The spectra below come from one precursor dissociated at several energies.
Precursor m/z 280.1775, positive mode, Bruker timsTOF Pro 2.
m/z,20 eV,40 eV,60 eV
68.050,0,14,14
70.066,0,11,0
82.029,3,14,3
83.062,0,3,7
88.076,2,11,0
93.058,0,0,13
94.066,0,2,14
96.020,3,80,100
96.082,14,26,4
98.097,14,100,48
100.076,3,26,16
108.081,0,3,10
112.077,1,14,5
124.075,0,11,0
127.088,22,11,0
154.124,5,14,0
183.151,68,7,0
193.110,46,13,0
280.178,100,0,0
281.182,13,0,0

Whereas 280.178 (C13H22N5O2+) is the most intense fragment under gentle conditions, 96.020 (C3H2N3O+) prevails under harsh ones.
1. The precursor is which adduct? [M+H]+
2. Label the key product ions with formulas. 193.110 C9H13N4O+; 183.151 C10H19N2O+; 154.124 C9H16NO+; 127.088 C6H11N2O+; 124.075 C7H10NO+; 112.077 C6H10NO+; 100.076 C5H10NO+; 98.097 C6H12N+
3. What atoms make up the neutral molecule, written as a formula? C13H21N5O2
4. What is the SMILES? CCC1CN(C(=O)c2c[nH]nn2)CC1N1CCOCC1
5. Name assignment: 4-[4-ethyl-1-(1H-1,2,3-triazole-4-carbonyl)pyrrolidin-3-yl]morpholine
